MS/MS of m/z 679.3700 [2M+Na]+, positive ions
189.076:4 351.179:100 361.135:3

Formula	C18H24N4O2
Smiles	C1Cc2ccccc2C(N(CCO)Cc2nnc3n2CCOC3)C1
Instrument	Bruker timsTOF Pro 2
Collision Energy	stepped 20/40/60 eV
Ccs	251.9
